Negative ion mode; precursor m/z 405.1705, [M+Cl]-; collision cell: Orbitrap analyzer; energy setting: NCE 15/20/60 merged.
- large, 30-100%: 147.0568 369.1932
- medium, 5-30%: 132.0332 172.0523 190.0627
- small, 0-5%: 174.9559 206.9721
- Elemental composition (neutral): C20H26N4O3
- Major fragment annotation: 369.1932 C20H25N4O3-; 190.0627 C9H8N3O2-; 172.0523 C9H6N3O-; 147.0568 C8H7N2O-
- Name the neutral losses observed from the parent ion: ClH (hydrogen chloride) to 369.1932
- SMILES: Cn1c(=O)[nH]c2ccc(C(=O)NC3CCN(C(=O)C4CCCCC4)C3)cc21
